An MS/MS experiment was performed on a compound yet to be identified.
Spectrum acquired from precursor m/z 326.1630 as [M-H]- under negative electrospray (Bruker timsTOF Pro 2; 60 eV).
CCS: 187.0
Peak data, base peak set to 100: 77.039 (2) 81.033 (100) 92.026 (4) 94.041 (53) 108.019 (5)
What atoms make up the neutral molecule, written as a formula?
C17H21N5O2
What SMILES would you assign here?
CCNC(=O)Cn1ccc(NC(=O)NC2CCc3ccccc32)n1
